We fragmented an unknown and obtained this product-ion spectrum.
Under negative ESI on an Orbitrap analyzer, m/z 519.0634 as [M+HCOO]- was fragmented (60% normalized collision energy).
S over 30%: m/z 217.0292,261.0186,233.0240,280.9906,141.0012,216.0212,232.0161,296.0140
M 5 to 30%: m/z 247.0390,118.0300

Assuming [M+HCOO]-, subtracting the adduct gives 519.0634 - 44.9982 = 474.0652 Da for the neutral.
Of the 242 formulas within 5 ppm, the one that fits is C22H19ClN2O6S (-0.1 ppm, RDBE 14).
Given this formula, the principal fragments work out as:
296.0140 C13H11ClNO3S-, loss of C10H9NO5
141.0012 C6H5O2S-, loss of C17H15ClN2O6
118.0300 C7H4NO-, loss of C16H16ClNO7S
Fragment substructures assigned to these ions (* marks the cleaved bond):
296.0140 *N(c1cc(Cl)ccc1OC)S(=O)(=O)c1ccccc1
141.0012 *S(=O)(=O)c1ccccc1
Taken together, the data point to COc1ccc(Cl)cc1N(CC(=O)Nc1ccc2c(c1)OCO2)S(=O)(=O)c1ccccc1 (C22H19ClN2O6S).
